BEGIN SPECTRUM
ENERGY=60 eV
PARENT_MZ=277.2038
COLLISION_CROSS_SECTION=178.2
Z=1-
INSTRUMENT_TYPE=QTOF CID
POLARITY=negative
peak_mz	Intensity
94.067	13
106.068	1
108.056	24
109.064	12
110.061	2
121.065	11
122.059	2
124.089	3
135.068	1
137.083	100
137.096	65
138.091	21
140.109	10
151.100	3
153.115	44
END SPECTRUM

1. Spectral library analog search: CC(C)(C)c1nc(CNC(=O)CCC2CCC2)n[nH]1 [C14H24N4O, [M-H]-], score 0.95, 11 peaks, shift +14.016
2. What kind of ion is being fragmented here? [M-H]-
3. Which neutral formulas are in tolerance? C15H26N4O (+1.5 ppm), C12H27FN4O2 (-2.6 ppm), C13H31N2O2P (-4.5 ppm), C14H30O5 (+6.3 ppm); 6 CHNOPSFCl formulas within 10 ppm
4. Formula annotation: C15H26N4O
5. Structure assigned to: N-[(5-tert-butyl-1H-1,2,4-triazol-3-yl)methyl]-3-cyclopropyl-3-methylbutanamide
6. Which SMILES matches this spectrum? CC(C)(C)c1nc(CNC(=O)CC(C)(C)C2CC2)n[nH]1
